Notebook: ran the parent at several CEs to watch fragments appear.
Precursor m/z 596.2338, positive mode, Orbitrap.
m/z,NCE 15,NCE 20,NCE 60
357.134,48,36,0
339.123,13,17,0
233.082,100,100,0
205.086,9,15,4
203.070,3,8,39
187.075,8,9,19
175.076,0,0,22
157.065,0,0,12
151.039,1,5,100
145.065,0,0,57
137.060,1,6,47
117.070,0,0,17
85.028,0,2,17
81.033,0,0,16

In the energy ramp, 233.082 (C13H13O4+) starts as the base peak and 151.039 (C8H7O3+) ends as it.
Question: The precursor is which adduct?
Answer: [M+NH4]+
Question: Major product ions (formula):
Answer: 357.134 C20H21O6+, 339.123 C20H19O5+, 233.082 C13H13O4+, 205.086 C12H13O3+, 203.070 C12H11O3+, 187.075 C12H11O2+, 175.076 C11H11O2+, 157.065 C11H9O+
Question: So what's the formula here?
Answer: C28H34O13
Question: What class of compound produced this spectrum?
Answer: Lignans, neolignans and related compounds / Lignan glycosides
Question: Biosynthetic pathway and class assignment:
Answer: Shikimates and Phenylpropanoids > Lignans
Question: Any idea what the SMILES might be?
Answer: COc1cc(C2OCC3(OC(C)=O)C(c4ccc(OC5OC(CO)C(O)C(O)C5O)c(OC)c4)OCC23)ccc1O
Question: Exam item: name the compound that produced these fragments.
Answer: 8-Hydroxypinoresinol-acetat
Question: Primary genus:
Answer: Olea
